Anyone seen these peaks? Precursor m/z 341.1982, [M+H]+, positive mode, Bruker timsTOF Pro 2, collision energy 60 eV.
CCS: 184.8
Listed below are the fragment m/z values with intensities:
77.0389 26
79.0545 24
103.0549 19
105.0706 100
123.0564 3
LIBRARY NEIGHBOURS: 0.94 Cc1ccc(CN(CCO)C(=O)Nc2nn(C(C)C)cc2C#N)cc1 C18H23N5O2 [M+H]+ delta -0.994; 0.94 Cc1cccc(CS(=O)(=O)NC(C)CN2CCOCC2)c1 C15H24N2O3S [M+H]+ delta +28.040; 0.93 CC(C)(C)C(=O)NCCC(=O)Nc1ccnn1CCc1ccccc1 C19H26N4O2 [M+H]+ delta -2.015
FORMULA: C19H24N4O2
PRECURSOR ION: C19H25N4O2+
FRAGMENTS: 105.0706 C8H9+, 103.0549 C8H7+, 79.0545 C6H7+, 77.0389 C6H5+
DIAGNOSTIC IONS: 77.0389 = phenyl
SMILES: c1(C)ccc(Cn2nc(C)c(C(=O)N3CCNC(=O)CC3)c2C)cc1
NAME: 1-{3,5-dimethyl-1-[(4-methylphenyl)methyl]-1H-pyrazole-4-carbonyl}-1,4-diazepan-5-one
